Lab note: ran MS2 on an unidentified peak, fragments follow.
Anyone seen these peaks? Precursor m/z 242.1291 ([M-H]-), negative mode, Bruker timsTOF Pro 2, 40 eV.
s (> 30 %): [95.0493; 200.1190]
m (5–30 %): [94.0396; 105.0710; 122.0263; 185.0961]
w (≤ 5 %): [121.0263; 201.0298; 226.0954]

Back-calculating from [M-H]-, 242.1291 + 1.0073 yields a neutral mass of 243.1364 Da.
6 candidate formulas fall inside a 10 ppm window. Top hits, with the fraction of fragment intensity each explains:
C7H14FN9 +3.1 ppm, 44%
C14H17N3O -3.2 ppm, 96%
C11H18FN3O2 -7.9 ppm, 99%
Coverage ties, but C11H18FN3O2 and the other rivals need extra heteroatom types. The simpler C14H17N3O is right (-3.2 ppm; RDBE 8).
Interpretation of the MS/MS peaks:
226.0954 C13H12N3O-, loss of CH4
121.0263 C5H3N3O-, loss of C9H13
105.0710 C8H9-, loss of C6H7N3O
94.0396 C4H4N3-, loss of C10H12O
Output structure CC(=O)Nc1cc(CCc2ccccc2C)n[nH]1, formula C14H17N3O.
